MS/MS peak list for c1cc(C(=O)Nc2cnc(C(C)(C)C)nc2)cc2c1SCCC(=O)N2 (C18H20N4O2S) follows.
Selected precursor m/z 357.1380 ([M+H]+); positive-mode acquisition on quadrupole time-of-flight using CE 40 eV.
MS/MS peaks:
weak: 122.0064 [C6H4NS+],125.1067,136.0215 [C7H6NS+],136.0879 [C7H10N3+],151.0217 [C8H7OS+],274.0661,314.1205,327.0902 [C16H15N4O2S+],341.1082 [C17H17N4O2S+]. medium: 152.0166 [C7H6NOS+],152.1193 [C8H14N3+],153.1029,178.0329 [C9H8NOS+],178.0983 [C9H12N3O+],208.0239,220.0551,303.1280 [C15H19N4OS+],342.1147 [C17H18N4O2S+]. strong: 206.0279 [C10H8NO2S+],357.1385 [C18H21N4O2S+].
Collision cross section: 200.1
